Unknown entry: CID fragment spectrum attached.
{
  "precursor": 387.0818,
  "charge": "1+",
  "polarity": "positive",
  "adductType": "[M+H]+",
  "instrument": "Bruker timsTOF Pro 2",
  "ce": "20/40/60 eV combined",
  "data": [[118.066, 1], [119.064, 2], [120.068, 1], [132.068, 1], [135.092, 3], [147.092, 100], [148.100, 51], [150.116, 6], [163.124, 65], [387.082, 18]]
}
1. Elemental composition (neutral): C18H19BrN4O
2. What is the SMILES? CN(C)c1ccccc1N(C)Cc1nnc(-c2ccccc2Br)o1
